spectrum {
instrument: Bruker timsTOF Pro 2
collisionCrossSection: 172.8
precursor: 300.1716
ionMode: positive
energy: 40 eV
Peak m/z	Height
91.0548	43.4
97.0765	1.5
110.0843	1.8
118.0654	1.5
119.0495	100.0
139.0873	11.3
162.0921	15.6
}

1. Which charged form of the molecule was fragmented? [M+H]+
2. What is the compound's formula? C17H21N3O2
3. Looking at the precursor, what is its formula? C17H22N3O2+
4. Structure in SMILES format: Cc1ccccc1C(=O)N1CCOCC1c1c(C)n[nH]c1C
